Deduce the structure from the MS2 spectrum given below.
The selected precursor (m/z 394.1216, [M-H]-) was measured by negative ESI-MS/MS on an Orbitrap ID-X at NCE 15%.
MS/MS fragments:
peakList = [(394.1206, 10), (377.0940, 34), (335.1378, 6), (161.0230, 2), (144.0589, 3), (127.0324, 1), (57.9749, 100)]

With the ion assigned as [M-H]-, the free molecule has mass 394.1216 + 1.0073 = 395.1289.
Mass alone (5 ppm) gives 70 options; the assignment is C21H21N3O3S, error -3.8 ppm, RDBE 13.
Explaining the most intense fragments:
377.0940 C21H17N2O3S-, loss of ammonia (H3N)
335.1378 C20H19N2O3-, loss of CHNS
57.9749 CNS-, loss of C20H20N2O3
Q: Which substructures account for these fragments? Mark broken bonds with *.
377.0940 *C(=S)NN=C(CC)CC(c1ccccc1)c1c(O)c2ccccc2oc1=O
335.1378 *NN=C(CC)CC(c1ccccc1)c1c(O)c2ccccc2oc1=O
Here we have 3-{3-[(aminocarbothioyl)hydrazono]-1-phenylpentyl}-4-hydroxy-2H-chromen-2-one, C21H21N3O3S, whose SMILES is CCC(CC(c1ccccc1)c1c(O)c2ccccc2oc1=O)=NNC(N)=S.
